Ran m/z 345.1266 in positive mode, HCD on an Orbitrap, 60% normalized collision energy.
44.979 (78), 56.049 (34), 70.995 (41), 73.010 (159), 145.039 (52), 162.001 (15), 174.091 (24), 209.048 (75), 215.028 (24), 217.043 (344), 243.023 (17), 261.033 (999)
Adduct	[M+H]+
Candidate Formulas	C10H16N8O6 (+0.1 ppm), C18H20N2O3S (-0.4 ppm), C13H20F4N2O2S (+3.4 ppm); 39 CHNOPSFCl formulas within 5 ppm
Formula	C18H20N2O3S
Fragments	261.033 C12H9N2O3S+, 217.043 C11H9N2OS+
Smiles	CCOC(=O)c1sc(-c2ccc(OCCCC)c(C#N)c2)nc1C
Name	ethyl 2-(4-butoxy-3-cyanophenyl)-4-methylthiazole-5-carboxylate
